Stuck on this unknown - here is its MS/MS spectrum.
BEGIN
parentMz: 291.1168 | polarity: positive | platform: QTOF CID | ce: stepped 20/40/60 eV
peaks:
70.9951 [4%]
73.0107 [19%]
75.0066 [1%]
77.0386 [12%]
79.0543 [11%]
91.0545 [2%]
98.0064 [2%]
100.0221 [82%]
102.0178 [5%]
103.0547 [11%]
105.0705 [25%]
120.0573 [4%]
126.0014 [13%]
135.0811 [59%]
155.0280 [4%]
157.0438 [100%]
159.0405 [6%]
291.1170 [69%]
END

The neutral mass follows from [M+H]+ as 291.1168 - 1.0073 = 290.1095 Da.
With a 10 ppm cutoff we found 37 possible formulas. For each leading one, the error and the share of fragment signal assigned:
C8H18N8S2 -0.2 ppm, 47%
C12H19FN2O3S -1.8 ppm, 97%
C15H18N2O2S +2.2 ppm, 97%
C8H15FN8OS +7.5 ppm, 97%
C12H22N2O2S2 -9.5 ppm, 94%
Candidate C15H18N2O2S preferred (+2.2 ppm, RDBE 8); candidates such as C12H19FN2O3S achieve the same coverage only with more heteroatom kinds.
Peak-by-peak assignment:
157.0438 C6H9N2OS+, loss of C9H10O
135.0811 C9H11O+, loss of C6H8N2OS
126.0014 C5H4NOS+, loss of C10H15NO
105.0705 C8H9+, loss of C7H10N2O2S
100.0221 C4H6NS+, loss of C11H13NO2
79.0543 C6H7+, loss of C9H12N2O2S
77.0386 C6H5+, loss of C9H14N2O2S; phenyl
Structural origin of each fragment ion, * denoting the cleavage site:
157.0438 *N(C)C(=O)c1scnc1C
135.0811 *C(C)c1ccccc1OC
126.0014 *C(=O)c1scnc1C
105.0705 *c1ccccc1C(*)C
We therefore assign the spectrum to COc1ccccc1C(C)N(C)C(=O)c1scnc1C, a compound of formula C15H18N2O2S.
